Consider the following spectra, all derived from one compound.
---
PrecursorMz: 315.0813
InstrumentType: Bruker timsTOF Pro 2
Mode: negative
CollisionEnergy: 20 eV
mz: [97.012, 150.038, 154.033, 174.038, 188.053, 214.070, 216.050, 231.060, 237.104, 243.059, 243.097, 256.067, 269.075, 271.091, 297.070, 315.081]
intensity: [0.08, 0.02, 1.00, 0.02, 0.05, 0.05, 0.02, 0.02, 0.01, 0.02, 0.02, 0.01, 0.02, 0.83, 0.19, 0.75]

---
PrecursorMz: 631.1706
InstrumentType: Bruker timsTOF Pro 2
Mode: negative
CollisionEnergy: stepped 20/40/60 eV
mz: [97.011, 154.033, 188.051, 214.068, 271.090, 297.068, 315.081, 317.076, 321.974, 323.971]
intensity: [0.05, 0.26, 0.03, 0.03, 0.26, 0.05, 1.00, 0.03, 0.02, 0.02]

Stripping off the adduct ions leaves 316.0886 from 315.0813 as [M-H]-, 316.0889 from 631.1706 as [2M-H]-.
Question: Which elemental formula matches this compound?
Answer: C16H16N2O3S
Question: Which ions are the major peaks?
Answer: from the [2M-H]- precursor, 315.081 C16H15N2O3S-
Question: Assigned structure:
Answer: Cc1ccccc1-c1nc(C(=O)N(CC(=O)O)C2CC2)cs1
